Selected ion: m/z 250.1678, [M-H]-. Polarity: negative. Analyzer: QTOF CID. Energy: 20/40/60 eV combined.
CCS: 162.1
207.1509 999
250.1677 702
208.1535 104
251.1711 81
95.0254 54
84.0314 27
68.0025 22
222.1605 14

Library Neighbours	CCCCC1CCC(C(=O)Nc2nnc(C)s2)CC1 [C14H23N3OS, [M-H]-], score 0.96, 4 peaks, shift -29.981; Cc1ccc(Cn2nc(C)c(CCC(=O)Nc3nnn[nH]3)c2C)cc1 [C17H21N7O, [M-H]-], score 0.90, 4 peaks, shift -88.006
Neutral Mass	251.1746
Formula	C12H21N5O
Smiles	CCC(CC1CCCCC1)C(=O)Nc1nnn[nH]1
